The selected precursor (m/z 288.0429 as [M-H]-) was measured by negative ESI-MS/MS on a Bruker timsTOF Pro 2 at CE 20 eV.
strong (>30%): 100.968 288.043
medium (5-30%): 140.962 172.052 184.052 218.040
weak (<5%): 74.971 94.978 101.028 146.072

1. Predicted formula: C11H10F3N3OS
2. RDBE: 7
3. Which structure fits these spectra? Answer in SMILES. Cc1ccc(NC(=O)CSC(F)(F)F)c2[nH]ncc12
